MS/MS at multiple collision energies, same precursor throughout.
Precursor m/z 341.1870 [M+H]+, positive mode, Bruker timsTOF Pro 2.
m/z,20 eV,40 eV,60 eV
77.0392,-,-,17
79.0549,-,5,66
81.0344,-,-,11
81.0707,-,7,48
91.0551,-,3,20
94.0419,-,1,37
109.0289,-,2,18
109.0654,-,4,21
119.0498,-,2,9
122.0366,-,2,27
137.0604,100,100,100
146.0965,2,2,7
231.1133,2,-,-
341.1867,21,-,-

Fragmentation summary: 137.0604 C8H9O2+; 122.0366 C7H6O2+; 109.0654 C7H9O+; 109.0289 C6H5O2+; 94.0419 C6H6O+; 91.0551 C7H7+; 81.0707 C6H9+; 81.0344 C5H5O+. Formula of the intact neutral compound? C20H24N2O3. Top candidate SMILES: CC(C)c1occc1C(=O)N(C)C1CCCN(c2ccccc2)C1=O.
